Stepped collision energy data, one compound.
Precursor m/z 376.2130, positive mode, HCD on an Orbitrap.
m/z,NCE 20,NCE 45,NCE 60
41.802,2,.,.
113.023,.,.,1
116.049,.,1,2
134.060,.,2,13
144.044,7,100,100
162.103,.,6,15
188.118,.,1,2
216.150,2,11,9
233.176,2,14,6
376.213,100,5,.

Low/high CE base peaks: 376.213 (C22H26N5O+) / 144.044 (C9H6NO+).
Ionization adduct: [M+H]+
Major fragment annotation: 233.176 C13H21N4+; 216.150 C13H18N3+; 162.103 C9H12N3+; 144.044 C9H6NO+
Formula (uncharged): C22H25N5O
Annotated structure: O=C(NC1CCN(c2cc3c(nn2)CCCC3)CC1)c1cccc2[nH]ccc12
